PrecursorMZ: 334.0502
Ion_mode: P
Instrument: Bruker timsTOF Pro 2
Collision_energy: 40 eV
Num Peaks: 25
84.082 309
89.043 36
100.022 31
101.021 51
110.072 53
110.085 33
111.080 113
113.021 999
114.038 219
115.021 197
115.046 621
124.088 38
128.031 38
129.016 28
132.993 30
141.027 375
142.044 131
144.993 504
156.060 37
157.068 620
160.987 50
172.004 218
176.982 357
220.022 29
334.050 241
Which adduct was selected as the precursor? [M+H]+. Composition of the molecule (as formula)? C12H13F2N3O2S2. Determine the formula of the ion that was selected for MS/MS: C12H14F2N3O2S2+. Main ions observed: 160.987 C6H3F2OS+; 132.993 C5H3F2S+. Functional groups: sulfonamide; benzene ring; aryl fluoride. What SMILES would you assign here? CC(C)(C)c1nsc(NS(=O)(=O)c2ccc(F)c(F)c2)n1.
